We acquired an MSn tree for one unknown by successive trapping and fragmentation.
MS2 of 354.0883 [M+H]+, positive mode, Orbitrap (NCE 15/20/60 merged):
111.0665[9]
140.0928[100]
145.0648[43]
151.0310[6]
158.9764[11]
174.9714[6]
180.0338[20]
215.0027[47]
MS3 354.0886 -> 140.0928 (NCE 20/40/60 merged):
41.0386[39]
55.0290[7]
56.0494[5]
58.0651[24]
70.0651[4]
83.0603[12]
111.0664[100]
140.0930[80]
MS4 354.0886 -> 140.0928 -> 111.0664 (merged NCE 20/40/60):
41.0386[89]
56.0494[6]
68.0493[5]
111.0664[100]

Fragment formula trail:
C15H18Cl2N5O+ -(C10H8Cl2O)-> C5H10N5+ -(CH3N)-> C4H7N4+
Question: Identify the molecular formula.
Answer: C15H17Cl2N5O
Question: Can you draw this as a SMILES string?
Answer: C1(n2nnnc2CNC2CCCOc3c2ccc(Cl)c3Cl)CC1
Question: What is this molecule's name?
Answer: 8,9-dichloro-N-[(1-cyclopropyl-1H-1,2,3,4-tetrazol-5-yl)methyl]-2,3,4,5-tetrahydro-1-benzoxepin-5-amine
